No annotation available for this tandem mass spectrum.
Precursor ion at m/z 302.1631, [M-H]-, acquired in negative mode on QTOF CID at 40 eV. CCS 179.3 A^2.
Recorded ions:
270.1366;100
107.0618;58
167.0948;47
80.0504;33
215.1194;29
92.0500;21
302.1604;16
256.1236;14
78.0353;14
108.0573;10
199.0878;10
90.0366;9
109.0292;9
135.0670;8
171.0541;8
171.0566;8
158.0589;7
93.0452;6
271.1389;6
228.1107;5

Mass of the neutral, [M-H]- basis: 302.1631 + 1.0073 = 303.1704 Da
Within 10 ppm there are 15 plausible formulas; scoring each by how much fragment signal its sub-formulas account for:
C12H22FN5O3 -1.0 ppm, 94%
C13H26N3O3P -2.6 ppm, 82%
C15H21N5O2 +2.8 ppm, 95%
Given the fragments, C15H21N5O2 is the most plausible formula (+2.8 ppm; RDBE 8).
How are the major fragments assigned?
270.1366 C14H16N5O-, loss of methanol (CH4O)
215.1194 C13H15N2O-, loss of C2H5N3O
167.0948 C7H11N4O-, loss of C8H9NO
107.0618 C6H7N2-, loss of C9H13N3O2
80.0504 C5H6N-, loss of C10H14N4O2
Substructures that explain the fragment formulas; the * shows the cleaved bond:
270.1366 *C1CN(C(=O)c2ccn(C)c2CC)CC1c1c[nH]nn1
167.0948 *N1CC(OC)C(c2c[nH]nn2)C1
80.0504 *c1ccn(C)c1*
What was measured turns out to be CCc1c(C(=O)N2CC(OC)C(c3c[nH]nn3)C2)ccn1C, i.e. C15H21N5O2.
